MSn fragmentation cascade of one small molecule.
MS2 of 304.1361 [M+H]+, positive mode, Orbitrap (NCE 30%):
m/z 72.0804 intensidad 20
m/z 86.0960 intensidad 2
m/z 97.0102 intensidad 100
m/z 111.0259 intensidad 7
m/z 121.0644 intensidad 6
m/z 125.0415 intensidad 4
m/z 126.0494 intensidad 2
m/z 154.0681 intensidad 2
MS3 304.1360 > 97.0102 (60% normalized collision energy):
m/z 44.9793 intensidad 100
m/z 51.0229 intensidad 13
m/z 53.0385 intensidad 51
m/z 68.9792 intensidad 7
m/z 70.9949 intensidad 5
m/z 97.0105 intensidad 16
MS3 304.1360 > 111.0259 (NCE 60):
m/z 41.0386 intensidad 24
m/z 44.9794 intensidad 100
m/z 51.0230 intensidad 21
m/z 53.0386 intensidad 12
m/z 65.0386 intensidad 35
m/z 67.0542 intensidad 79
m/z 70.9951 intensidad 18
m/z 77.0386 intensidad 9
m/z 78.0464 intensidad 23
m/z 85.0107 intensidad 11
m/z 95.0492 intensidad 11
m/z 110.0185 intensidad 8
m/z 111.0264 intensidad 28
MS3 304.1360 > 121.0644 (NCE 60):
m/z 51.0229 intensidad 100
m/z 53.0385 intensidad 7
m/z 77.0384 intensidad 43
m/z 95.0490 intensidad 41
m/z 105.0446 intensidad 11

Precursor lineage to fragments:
C17H22NO2S+ -(C12H17NO2)-> C5H5S+
C17H22NO2S+ -(C11H15NO2)-> C6H7S+
C17H22NO2S+ -(C9H13NOS)-> C8H9O+
FORMULA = C17H21NO2S
SMILES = c1cccc(OC(C)C(=O)N(CCC)Cc2ccsc2)c1
